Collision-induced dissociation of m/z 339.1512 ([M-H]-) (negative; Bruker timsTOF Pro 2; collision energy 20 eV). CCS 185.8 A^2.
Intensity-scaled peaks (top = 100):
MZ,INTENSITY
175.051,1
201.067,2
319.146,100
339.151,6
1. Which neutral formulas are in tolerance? C20H21FN2O2 (-0.7 ppm), C15H24F4N2S (-3.4 ppm), C15H30ClO4P (+4.3 ppm), C14H26ClFN2O4 (+5.8 ppm); 45 CHNOPSFCl formulas within 10 ppm
2. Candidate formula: C20H21FN2O2
3. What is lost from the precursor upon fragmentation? FH (hydrogen fluoride) to 319.146
4. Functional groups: amide; benzene ring; pyrrolidine; aryl fluoride
5. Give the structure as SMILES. CC(=O)Nc1cc(C(=O)N2CCC(c3ccccc3C)C2)ccc1F
6. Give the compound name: N-{2-fluoro-5-[3-(2-methylphenyl)pyrrolidine-1-carbonyl]phenyl}acetamide
